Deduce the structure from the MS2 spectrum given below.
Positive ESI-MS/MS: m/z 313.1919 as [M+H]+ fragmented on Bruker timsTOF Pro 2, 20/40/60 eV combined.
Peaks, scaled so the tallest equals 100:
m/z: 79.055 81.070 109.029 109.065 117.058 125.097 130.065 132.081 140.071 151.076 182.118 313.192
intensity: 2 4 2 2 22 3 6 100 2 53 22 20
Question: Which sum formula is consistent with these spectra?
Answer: C19H24N2O2
Question: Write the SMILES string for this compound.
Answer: Cc1oc(C(C)C)cc1C(=O)N(C)C1CCCc2cccnc21
